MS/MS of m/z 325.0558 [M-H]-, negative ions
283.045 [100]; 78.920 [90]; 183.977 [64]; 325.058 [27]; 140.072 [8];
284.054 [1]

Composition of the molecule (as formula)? C14H19BrN2O2. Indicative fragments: 78.920 = bromide. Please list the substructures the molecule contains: amide; benzene ring; aryl bromide. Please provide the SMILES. CC(=O)NC(C(=O)Nc1ccc(Br)c(C)c1)C(C)C. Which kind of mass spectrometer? Bruker timsTOF Pro 2. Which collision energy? 20/40/60 eV combined. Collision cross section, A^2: 173.0.
